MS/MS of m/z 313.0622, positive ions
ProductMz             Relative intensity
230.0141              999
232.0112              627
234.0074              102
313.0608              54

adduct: [M+H]+
candidate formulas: C9H14F5O4P (-0.2 ppm), C13H14Cl2N4O (+1.5 ppm), C11H9F5N2O3 (+5.1 ppm), C10H17ClF4O2S (-7.9 ppm), C14H8F4N2O2 (+8.8 ppm); 79 CHNOPSFCl formulas within 10 ppm
formula: C13H14Cl2N4O
smiles: c1(CC(=O)NCCn2cnnc2C)cc(Cl)ccc1Cl
name: 2-(2,5-dichlorophenyl)-N-[2-(3-methyl-4H-1,2,4-triazol-4-yl)ethyl]acetamide
instrument: Bruker timsTOF Pro 2
collision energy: 20 eV
ccs: 164.0
